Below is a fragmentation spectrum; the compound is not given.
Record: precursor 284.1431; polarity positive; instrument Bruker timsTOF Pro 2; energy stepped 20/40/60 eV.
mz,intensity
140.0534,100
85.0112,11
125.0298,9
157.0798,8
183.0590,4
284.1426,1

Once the [M+H]+ adduct is accounted for, M = 284.1431 - 1.0073 = 283.1358 Da.
Formula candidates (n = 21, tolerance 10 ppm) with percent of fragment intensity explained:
C13H21N3O2S +1.3 ppm, 100%
C10H22FN3O3S -2.7 ppm, 14%
C11H23FNO4P +3.4 ppm, 10%
C8H22ClN7S +4.3 ppm, 14%
C11H20F3N3S +10.0 ppm, 97%
Fragment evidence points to C13H21N3O2S; deviation +1.3 ppm, 5 rings plus double bonds.
Fragment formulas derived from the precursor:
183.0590 C8H11N2OS+, loss of C5H11NO
157.0798 C7H13N2S+, loss of C6H9NO2
140.0534 C7H10NS+, loss of C6H12N2O2
125.0298 C6H7NS+, loss of C7H15N2O2
Substructure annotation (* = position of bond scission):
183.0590 *C(=O)NC(C)c1csc(CC)n1
157.0798 *NC(C)c1csc(CC)n1
140.0534 *C(C)c1csc(CC)n1
Here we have 3-[1-(2-ethyl-1,3-thiazol-4-yl)ethyl]-1-(oxan-4-yl)urea, C13H21N3O2S, whose SMILES is C(C)c1nc(C(C)NC(=O)NC2CCOCC2)cs1.
